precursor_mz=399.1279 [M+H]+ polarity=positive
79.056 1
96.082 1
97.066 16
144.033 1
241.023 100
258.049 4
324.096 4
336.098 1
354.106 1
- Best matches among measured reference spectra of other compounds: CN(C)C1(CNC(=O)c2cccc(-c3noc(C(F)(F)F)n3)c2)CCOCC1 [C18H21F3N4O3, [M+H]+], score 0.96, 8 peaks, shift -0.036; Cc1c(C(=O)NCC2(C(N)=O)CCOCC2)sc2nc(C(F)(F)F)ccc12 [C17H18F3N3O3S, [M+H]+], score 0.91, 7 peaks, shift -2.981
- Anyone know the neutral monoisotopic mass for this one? 398.1202
- Formula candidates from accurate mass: C14H26F4O4S2 (-0.6 ppm), C17H17F3N4O4 (+1.1 ppm), C13H27N4O4PS2 (-1.3 ppm); 171 CHNOPSFCl formulas within 10 ppm
- Formula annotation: C17H17F3N4O4
- Structural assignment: NC(=O)C1(CNC(=O)c2cccc(-c3noc(C(F)(F)F)n3)c2)CCOCC1
- MS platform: Bruker timsTOF Pro 2
- Collision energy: 40 eV
- Collision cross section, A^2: 193.7
